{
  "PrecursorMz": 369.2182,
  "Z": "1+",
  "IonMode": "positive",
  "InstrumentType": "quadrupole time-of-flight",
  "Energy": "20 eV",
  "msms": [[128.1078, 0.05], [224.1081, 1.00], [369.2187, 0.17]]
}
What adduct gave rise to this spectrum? [M+H]+
Enter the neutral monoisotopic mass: 368.2100
Formula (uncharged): C22H28N2O3
Deduced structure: Cc1cccc(Nc2ccccc2C(=O)NCC2(CCO)CCOC2)c1C
